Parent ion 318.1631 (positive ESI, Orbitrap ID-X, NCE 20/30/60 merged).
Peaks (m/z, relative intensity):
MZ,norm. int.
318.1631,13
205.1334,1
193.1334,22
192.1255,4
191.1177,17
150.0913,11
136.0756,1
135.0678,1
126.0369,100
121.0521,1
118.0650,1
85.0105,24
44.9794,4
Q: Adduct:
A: [M+H]+
Q: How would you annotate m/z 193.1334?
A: C11H17N2O+
Q: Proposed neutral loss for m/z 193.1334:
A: C6H7NS
Q: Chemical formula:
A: C17H23N3OS
Q: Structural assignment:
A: COc1ccccc1N1CCN(Cc2sc(C)nc2C)CC1
